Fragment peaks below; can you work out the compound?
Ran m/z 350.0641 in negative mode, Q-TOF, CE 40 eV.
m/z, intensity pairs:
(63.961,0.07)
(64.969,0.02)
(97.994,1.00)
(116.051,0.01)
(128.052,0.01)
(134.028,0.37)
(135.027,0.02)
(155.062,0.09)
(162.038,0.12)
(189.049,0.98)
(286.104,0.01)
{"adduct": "[M-H]-", "neutral_mass": "351.0711", "formula": "C15H17N3O3S2", "groups": "sulfone; urea; benzene ring; thiazole", "smiles": "O=C(Nc1ncc(Cc2ccccc2)s1)N1CCS(=O)(=O)CC1"}
